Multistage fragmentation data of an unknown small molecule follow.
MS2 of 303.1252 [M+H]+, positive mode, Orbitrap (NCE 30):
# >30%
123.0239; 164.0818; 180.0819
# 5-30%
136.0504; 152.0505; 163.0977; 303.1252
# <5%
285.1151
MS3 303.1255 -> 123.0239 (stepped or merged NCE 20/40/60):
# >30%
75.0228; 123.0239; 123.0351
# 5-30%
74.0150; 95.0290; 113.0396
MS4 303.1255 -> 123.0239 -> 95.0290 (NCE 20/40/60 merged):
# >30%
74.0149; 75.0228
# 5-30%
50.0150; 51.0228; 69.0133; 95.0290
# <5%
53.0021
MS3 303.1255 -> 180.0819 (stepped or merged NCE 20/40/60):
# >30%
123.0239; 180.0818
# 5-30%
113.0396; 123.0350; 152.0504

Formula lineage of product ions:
C15H16FN4O2+ -(C8H12N4O)-> C7H4FO+ -(CO)-> C6H4F+
C15H16FN4O2+ -(C5H5N3O)-> C10H11FNO+
formula: C15H15FN4O2
smiles: C(=O)(NCCCNC(=O)c1cnccn1)c1ccccc1F
